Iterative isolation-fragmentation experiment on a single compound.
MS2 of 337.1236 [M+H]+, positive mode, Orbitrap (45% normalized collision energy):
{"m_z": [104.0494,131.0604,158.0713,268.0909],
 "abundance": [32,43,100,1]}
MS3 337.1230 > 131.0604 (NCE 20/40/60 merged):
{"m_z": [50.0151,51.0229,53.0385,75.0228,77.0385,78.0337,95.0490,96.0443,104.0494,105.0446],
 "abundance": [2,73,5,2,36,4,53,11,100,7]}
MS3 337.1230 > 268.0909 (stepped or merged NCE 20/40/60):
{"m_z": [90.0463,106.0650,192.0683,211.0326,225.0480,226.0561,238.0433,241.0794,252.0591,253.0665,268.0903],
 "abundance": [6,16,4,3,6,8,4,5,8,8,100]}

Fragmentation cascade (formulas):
C17H17N6S+ -(C2H3N3)-> C15H14N3S+
1. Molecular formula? C17H16N6S
2. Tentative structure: CCc1cc2c(NCc3ccc(-n4cncn4)cc3)ncnc2s1
